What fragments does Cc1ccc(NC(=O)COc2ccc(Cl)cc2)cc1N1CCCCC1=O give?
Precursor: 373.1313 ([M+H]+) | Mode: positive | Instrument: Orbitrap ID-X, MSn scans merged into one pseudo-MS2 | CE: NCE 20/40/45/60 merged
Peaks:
major: 147.0677 / 373.1311 [C20H22ClN2O3+] | moderate: 91.0541 [C7H7+] / 118.0650 [C8H8N+] / 119.0728 [C8H9N+] / 141.0100 [C7H6ClO+] / 187.1230 [C12H15N2+] / 217.1336 [C13H17N2O+] / 245.1285 [C14H17N2O2+] | minor: 55.0542 [C4H7+] / 65.0385 [C5H5+] / 75.0229 [C6H3+] / 100.0755 [C5H10NO+] / 113.0151 [C6H6Cl+] / 133.0760 [C8H9N2+] / 146.0599 [C9H8NO+] / 204.1257 [C12H16N2O+] / 205.1335 [C12H17N2O+] / 231.1130 [C13H15N2O2+] / 355.1208 [C20H20ClN2O2+]
